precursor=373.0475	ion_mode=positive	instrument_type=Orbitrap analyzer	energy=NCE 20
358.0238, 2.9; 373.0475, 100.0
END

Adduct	[M+H]+
Candidate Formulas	C12H12F4N2O5S (-0.2 ppm), C19H13ClO6 (+0.4 ppm), C15H17ClF4S2 (+1.6 ppm), C14H13ClF4O5 (+3.9 ppm), C9H14ClFN6O5S (-4.5 ppm); 101 CHNOPSFCl formulas within 5 ppm
Formula	C19H13ClO6
Name	Austocystin A
Smiles	COc1c(Cl)ccc2oc3cc4c(c(OC)c3c(=O)c12)C1C=COC1O4
Main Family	Trichocomaceae
